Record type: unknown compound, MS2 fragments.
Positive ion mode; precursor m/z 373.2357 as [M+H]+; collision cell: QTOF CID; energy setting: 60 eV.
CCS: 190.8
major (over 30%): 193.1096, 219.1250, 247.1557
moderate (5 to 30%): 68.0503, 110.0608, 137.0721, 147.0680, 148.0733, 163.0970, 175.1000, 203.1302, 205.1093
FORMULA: C19H28N6O2
SMILES: Cc1noc(C)c1CNC1CCCN(c2cc(N3CCOCC3)ncn2)C1
